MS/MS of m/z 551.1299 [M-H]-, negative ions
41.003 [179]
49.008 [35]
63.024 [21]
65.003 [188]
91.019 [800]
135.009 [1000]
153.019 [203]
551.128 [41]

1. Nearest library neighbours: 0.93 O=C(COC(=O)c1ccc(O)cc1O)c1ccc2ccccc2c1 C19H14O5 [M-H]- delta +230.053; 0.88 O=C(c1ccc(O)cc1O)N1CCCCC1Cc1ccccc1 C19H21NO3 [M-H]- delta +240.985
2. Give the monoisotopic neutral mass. 552.1376
3. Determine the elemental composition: C28H23ClF2N4O4
4. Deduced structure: Cc1cnc(Cl)nc1-c1ccc(N(Cc2ccc(CNC(=O)C(F)F)cc2)C(=O)c2ccc(O)cc2O)cc1
5. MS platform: Orbitrap ID-X, MSn scans merged into one pseudo-MS2
6. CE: stepped or merged NCE 15/20/40/60
